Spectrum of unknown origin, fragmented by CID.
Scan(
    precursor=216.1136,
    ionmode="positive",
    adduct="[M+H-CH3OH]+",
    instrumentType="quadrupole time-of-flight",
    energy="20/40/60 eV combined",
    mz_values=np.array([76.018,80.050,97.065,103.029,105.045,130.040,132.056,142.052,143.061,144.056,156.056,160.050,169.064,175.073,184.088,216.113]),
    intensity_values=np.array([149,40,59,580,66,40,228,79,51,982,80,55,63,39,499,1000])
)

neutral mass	247.1321
fragments	184.088 C11H10N3+; 144.056 C8H6N3+; 132.056 C7H6N3+; 103.029 C6H3N2+; 76.018 C5H2N+
neutral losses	CH4O (methanol) to 184.088
formula	C13H17N3O2
groups	methoxy; aniline nitrogen; nitrile; pyridine; pyrrolidine
smiles	C(#N)c1ccc(N2CC(OC)CC2COC)nc1
name	6-[(2S,4S)-4-methoxy-2-(methoxymethyl)pyrrolidin-1-yl]pyridine-3-carbonitrile
